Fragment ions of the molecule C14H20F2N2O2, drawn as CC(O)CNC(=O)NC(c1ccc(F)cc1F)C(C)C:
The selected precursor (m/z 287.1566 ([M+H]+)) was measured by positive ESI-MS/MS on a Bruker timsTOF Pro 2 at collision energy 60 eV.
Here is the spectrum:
large (30-100%): 127.036 [C7H5F2+]. medium (5-30%): 101.020; 107.030. small (0-5%): 101.039; 121.046.
Ion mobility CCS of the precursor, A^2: 165.1
